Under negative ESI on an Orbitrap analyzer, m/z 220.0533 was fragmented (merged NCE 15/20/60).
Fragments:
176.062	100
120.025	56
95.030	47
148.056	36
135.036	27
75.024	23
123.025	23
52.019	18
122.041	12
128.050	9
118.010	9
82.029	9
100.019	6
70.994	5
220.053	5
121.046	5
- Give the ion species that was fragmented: [M-H]-
- Ion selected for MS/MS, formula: C10H7FN3O2-
- Which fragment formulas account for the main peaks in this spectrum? 176.062 C9H7FN3-; 95.030 C6H4F-; 75.024 C6H3-
- Can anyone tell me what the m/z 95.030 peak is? C6H4F-
- Give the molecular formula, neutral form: C10H8FN3O2
- RDBE: 8
- SMILES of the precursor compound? O=C(O)c1cn(Cc2cccc(F)c2)nn1
